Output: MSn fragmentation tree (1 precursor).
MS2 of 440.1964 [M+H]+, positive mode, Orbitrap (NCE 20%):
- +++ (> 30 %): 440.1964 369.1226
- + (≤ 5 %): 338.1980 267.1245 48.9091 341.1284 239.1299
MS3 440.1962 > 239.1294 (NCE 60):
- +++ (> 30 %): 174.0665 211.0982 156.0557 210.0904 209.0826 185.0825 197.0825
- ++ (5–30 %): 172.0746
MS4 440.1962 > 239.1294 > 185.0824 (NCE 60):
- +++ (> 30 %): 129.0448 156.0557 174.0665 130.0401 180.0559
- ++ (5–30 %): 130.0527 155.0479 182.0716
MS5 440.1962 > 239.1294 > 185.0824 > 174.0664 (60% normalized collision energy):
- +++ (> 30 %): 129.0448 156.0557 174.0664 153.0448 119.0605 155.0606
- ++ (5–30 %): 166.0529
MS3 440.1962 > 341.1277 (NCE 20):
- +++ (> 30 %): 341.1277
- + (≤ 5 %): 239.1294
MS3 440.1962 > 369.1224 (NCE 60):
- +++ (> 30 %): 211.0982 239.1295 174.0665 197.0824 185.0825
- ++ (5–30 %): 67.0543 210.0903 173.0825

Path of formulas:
C22H27ClN7O+ -(C8H12ClN3O)-> C14H15N4+ -(C4H6)-> C10H9N4+
C22H27ClN7O+ -(C5H9NO)-> C17H18ClN6+
C22H27ClN7O+ -(C4H9N)-> C18H18ClN6O+
Give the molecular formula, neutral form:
C22H26ClN7O
Top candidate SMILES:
O=C(C1CCCN(c2ccc3[nH]c(C4(n5cc(Cl)cn5)CC4)nc3n2)C1)N1CCCC1
